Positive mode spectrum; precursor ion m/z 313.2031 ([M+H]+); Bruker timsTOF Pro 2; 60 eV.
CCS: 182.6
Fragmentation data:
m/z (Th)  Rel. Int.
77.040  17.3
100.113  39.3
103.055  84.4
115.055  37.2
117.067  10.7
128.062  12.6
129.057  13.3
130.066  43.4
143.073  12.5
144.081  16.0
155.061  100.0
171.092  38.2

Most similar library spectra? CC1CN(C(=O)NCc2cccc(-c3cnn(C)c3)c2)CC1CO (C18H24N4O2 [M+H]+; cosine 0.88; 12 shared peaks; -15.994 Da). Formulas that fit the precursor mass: C10H26ClFN8 (+1.7 ppm), C18H24N4O (+2.6 ppm), C14H29FO6 (+3.2 ppm), C12H26F2N4O3 (-4.7 ppm); 19 CHNOPSFCl formulas within 10 ppm. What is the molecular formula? C18H24N4O. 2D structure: CCCN(C(=O)NCc1cccc(-c2cnn(C)c2)c1)C1CC1.
